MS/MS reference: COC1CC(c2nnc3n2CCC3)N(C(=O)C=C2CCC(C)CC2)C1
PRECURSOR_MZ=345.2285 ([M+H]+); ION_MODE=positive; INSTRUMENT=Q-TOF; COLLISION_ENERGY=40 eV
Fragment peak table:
81.0698=0.02 (C6H9+); 93.0704=0.09 (C7H9+); 95.0856=0.03 (C7H11+); 100.0762=0.10 (C5H10NO+); 109.1016=0.14 (C8H13+)
110.0717=1.00 (C5H8N3+); 137.0965=0.71 (C9H13O+); 209.1404=0.12 (C10H17N4O+); 345.2299=0.08 (C19H29N4O2+)
Collision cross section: 191.3
